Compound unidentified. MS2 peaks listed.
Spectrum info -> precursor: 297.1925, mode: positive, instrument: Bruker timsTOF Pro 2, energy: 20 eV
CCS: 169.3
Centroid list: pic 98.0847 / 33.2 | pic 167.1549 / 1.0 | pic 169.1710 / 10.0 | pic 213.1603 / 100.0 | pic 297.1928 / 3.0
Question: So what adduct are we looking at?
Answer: [M+H]+
Question: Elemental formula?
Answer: C14H24N4O3
Question: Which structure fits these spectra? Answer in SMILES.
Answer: Cc1noc(C2CN(C(CC(C)C)C(=O)O)CCN2C)n1
